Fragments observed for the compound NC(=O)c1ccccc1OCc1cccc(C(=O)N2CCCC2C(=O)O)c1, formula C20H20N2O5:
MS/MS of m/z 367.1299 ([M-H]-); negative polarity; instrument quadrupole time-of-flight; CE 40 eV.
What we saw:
1) [93.0353,4] C6H5O-
2) [118.0292,20] C7H4NO-
3) [120.0451,3] C7H6NO-
4) [136.0401,100] C7H6NO2-
5) [174.0932,3] C11H12NO-
6) [203.1192,7]
7) [280.1345,3] C18H18NO2-
CCS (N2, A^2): 183.9
